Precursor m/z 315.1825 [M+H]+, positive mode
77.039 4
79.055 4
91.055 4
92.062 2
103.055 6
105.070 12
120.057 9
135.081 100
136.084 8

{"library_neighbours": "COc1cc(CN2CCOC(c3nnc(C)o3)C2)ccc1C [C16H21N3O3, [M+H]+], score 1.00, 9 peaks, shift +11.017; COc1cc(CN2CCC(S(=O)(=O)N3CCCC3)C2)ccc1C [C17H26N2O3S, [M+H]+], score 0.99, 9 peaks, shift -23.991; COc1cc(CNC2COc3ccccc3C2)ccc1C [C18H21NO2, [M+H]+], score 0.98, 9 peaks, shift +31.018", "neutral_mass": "314.1743", "formula": "C17H22N4O2", "smiles": "COc1cc(CNC2CCN(c3cnn(C)c3)C2=O)ccc1C", "instrument": "Bruker timsTOF Pro 2", "collision_energy": "40 eV", "ccs": "185.3"}
